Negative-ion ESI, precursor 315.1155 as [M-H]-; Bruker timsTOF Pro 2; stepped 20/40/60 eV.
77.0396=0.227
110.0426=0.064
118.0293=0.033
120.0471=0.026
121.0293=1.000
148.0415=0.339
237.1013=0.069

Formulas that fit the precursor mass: C19H21ClO2 (-0.7 ppm), C17H17FN2O3 (+1.4 ppm), C13H21F4O2P (+3.9 ppm), C11H26Cl2N4S (-8.7 ppm); 52 CHNOPSFCl formulas within 10 ppm
What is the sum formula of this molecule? C17H17FN2O3
Identify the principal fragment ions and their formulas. 118.0293 C7H4NO-, 77.0396 C6H5-
The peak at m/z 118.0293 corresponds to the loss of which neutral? C10H12FNO2
Connectivity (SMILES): O=C(COc1ccccc1F)NCCNC(=O)c1ccccc1
